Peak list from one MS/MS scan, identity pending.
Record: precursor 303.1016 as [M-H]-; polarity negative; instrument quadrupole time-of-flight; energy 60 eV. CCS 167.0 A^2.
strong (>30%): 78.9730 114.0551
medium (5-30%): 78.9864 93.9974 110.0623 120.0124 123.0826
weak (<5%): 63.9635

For [M-H]- the neutral molecule weighs 303.1016 + 1.0073 = 304.1089.
51 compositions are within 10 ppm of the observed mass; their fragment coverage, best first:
C10H22F2N2O2S2 -0.7 ppm, 100%
C12H20N2O5S -1.4 ppm, 100%
C9H21FN2O6S -5.1 ppm, 100%
C10H19F3N2O3S +6.7 ppm, 100%
C11H18FN4O3P -3.9 ppm, 98%
Tied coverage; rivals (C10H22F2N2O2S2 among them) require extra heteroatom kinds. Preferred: C12H20N2O5S, -1.4 ppm, RDBE 4.
So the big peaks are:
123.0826 C8H11O-, loss of C4H8N2O4S
120.0124 C3H6NO2S-, loss of C9H13NO3
114.0551 C5H8NO2-, loss of C7H11NO3S
93.9974 CH4NO2S-, loss of C11H15NO3
78.9730 HNO2S-, loss of C12H18NO3
Q: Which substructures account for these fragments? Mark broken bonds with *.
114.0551 *N1CCCC1C(=O)O
93.9974 *N(*)S(C)(=O)=O
So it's CS(=O)(=O)N1CCCC(C(=O)N2CCCC2C(=O)O)C1, which fits C12H20N2O5S.
